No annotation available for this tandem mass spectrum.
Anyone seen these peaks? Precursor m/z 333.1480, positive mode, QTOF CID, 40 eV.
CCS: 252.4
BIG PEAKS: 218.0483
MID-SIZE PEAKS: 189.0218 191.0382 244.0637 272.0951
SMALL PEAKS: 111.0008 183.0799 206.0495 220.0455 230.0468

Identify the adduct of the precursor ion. [M+H]+. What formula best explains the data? C17H21ClN4O. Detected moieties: alcohol, secondary amine, aniline nitrogen, benzene ring, piperidine, aryl chloride. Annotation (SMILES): OCCNC1CCN(c2ccc(-c3ccccc3Cl)nn2)CC1.
